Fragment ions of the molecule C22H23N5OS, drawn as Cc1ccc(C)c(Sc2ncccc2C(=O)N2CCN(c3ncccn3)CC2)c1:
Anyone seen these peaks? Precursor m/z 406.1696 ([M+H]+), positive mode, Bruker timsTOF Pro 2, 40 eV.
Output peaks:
LARGE (> 30 %): 242.064
MEDIUM (5–30 %): 138.002	148.088	163.099	179.028	244.062
SMALL (≤ 5 %): 227.040	300.092
